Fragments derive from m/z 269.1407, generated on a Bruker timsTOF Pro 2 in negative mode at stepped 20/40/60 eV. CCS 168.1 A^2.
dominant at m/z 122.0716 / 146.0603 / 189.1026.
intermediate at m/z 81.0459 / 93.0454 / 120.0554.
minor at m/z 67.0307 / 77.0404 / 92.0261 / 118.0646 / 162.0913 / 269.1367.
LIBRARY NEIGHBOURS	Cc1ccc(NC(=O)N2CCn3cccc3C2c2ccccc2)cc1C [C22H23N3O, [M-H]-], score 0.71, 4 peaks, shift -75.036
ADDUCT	[M-H]-
NEUTRAL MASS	270.1481
FORMULA	C15H18N4O
FRAGMENTS	189.1026 C11H13N2O-, 146.0603 C9H8NO-, 122.0716 C6H8N3-
SMILES	CC(NC(=O)N1CCn2cncc2C1)c1ccccc1
